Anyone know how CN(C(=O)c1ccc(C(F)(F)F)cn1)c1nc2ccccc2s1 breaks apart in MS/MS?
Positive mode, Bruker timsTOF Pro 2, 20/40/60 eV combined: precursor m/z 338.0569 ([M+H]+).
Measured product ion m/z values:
[
- m/z = 75.0045; intensity = 0.02
- m/z = 126.0157; intensity = 0.16
- m/z = 146.0220; intensity = 1.00; id = C6H3F3N+
- m/z = 160.0375; intensity = 0.05
- m/z = 164.0333; intensity = 0.03
- m/z = 174.0167; intensity = 0.09; id = C7H3F3NO+
- m/z = 187.0482; intensity = 0.24; id = C8H6F3N2+
- m/z = 338.0572; intensity = 0.50; id = C15H11F3N3OS+
]
CCS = 169.8
